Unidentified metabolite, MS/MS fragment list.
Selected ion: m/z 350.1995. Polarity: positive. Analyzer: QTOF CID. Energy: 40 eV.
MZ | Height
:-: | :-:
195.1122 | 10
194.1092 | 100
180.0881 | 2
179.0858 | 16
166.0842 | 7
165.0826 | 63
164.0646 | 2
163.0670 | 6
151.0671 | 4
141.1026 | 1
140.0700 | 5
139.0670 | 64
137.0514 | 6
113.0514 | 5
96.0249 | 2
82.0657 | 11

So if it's [M+H]+, the molecule itself is 350.1995 - 1.0073 = 349.1922 Da.
With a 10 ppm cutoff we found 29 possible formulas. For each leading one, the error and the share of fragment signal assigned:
C17H24FN5O2 +2.3 ppm, 92%
C12H22F3N9 -8.0 ppm, 92%
C22H24FN3 -9.2 ppm, 91%
Fragment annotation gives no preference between C17H24FN5O2 and C12H22F3N9; C17H24FN5O2 is the formula (+2.3 ppm, RDBE 8).
Assigned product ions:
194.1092 C10H13FN3+, loss of C7H12N2O2
165.0826 C9H10FN2+, loss of C8H15N3O2
139.0670 C7H8FN2+, loss of C10H17N3O2
137.0514 C7H6FN2+, loss of C10H19N3O2
82.0657 C5H8N+, loss of C12H17FN4O2
Substructure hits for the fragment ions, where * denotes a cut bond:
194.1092 *CN1CCN(c2ccc(F)cn2)CC1
165.0826 *CCN(CC*)c1ccc(F)cn1
82.0657 *C1CCCN(*)C1
Best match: NC(=O)C1CCCN(C(=O)CN2CCN(c3ccc(F)cn3)CC2)C1 [C17H24FN5O2]
